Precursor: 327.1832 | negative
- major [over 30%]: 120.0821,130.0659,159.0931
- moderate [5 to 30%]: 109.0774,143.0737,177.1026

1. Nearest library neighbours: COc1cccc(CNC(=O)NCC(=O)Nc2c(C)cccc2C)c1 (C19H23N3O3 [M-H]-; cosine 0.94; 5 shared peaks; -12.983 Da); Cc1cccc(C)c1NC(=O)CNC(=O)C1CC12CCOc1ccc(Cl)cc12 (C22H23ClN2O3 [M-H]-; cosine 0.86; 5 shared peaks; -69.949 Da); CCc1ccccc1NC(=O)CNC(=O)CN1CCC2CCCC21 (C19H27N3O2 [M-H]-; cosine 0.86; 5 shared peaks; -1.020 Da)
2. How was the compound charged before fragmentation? [M-H]-
3. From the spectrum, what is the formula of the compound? C18H24N4O2
4. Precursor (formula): C18H23N4O2-
5. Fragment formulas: 177.1026 C10H13N2O-, 159.0931 C10H11N2-, 143.0737 C10H9N-, 130.0659 C9H8N-, 120.0821 C8H10N-, 109.0774 C6H9N2-
6. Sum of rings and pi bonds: 9
7. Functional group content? amide, benzene ring, imidazole
8. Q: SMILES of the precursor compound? Cc1cccc(C)c1NC(=O)CNC(=O)Cn1ccnc1C(C)C
9. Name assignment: N-{[(2,6-dimethylphenyl)carbamoyl]methyl}-2-[2-(propan-2-yl)-1H-imidazol-1-yl]acetamide
10. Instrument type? Bruker timsTOF Pro 2
11. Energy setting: 60 eV
12. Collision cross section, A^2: 183.6
